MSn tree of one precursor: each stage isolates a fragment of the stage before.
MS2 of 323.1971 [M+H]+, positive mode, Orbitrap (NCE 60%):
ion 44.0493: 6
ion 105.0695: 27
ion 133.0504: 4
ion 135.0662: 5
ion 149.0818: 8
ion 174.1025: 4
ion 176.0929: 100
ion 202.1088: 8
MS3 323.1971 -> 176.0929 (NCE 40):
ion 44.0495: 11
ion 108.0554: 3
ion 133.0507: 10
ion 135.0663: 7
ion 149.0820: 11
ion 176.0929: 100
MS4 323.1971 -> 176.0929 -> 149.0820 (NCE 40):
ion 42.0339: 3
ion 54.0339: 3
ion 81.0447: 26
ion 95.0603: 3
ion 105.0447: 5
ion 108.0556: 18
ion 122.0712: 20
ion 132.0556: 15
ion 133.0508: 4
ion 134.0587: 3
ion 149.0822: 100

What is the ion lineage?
C18H23N6+ -(C10H13N)-> C8H10N5+ -(CHN)-> C7H9N4+
{"formula": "C18H22N6", "smiles": "Cn1cnc2c(N3CCN(CCc4ccccc4)CC3)ncnc21"}
